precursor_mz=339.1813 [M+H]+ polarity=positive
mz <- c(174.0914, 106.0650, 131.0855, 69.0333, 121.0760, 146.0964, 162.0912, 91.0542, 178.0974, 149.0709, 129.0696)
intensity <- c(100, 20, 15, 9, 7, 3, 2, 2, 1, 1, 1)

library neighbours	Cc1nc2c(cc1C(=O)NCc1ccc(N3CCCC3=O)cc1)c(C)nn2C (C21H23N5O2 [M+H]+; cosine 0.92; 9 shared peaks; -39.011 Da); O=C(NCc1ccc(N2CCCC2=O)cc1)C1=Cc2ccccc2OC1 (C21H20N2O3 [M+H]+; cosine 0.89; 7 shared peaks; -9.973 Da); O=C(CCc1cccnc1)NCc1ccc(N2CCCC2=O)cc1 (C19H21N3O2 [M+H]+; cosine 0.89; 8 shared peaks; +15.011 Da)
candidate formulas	C19H22N4O2 (-0.7 ppm), C16H26ClF3N2 (+1.1 ppm), C10H24FN8O2P (-1.1 ppm), C12H22N10S (-2.8 ppm); 19 CHNOPSFCl formulas within 5 ppm
formula	C19H22N4O2
groups	amide, lactam, benzene ring, imidazole
smiles	O=C(NCc1ccc(N2CCCC2=O)cc1)C1CCn2cncc2C1
instrument	Orbitrap ID-X
collision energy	NCE 60
